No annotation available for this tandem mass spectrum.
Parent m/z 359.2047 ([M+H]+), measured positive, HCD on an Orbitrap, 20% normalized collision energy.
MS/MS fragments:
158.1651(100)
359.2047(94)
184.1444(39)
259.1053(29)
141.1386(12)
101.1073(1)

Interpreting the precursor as [M+H]+ gives M = 359.2047 - 1.0073, i.e. 358.1974 Da.
formula_candidates=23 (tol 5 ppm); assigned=C17H25F3N4O; error=-1.7 ppm; rdbe=6
Peak-by-peak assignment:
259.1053 C12H14F3N2O+, loss of C5H12N2
184.1444 C9H18N3O+, loss of C8H8F3N
158.1651 C8H20N3+, loss of C9H6F3NO
141.1386 C8H17N2+, loss of C9H9F3N2O
Product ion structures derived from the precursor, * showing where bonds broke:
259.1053 *CC(C)NC(=O)NCc1cccc(C(F)(F)F)c1
184.1444 *C(=O)NC(C)CN1CCN(C)CC1
158.1651 *NC(C)CN1CCN(C)CC1
141.1386 *C(C)CN1CCN(C)CC1
Spectrum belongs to 3-[1-(4-methylpiperazin-1-yl)propan-2-yl]-1-{[3-(trifluoromethyl)phenyl]methyl}urea (C17H25F3N4O); structure given as O=C(NCc1cccc(C(F)(F)F)c1)NC(C)CN1CCN(C)CC1.
